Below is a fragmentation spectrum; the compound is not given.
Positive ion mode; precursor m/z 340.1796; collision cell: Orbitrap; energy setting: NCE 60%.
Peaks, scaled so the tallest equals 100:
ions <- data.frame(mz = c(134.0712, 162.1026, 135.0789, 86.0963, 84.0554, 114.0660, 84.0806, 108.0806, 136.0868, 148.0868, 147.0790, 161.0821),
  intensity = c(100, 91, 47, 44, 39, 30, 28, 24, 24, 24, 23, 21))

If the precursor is [M+H]+, then M = 340.1796 - 1.0073 = 339.1723 Da.
Of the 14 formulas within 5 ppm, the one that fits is C15H25N5O2S (-1.7 ppm, RDBE 6).
Working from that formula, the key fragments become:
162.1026 C9H12N3+, loss of C6H14N2O2S
135.0789 C7H9N3+, loss of C8H17N2O2S
134.0712 C7H8N3+, loss of C8H18N2O2S
86.0963 C5H12N+, loss of C10H14N4O2S
84.0554 C3H6N3+, loss of C12H20N2O2S
Each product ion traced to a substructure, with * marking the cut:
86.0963 *N1CCCCC1
84.0554 *c1n[nH]c(C)n1
Correct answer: Cc1nc(C2CN(S(=O)(=O)N3CCCCC3)CC2C2CC2)n[nH]1 with formula C15H25N5O2S
Stereo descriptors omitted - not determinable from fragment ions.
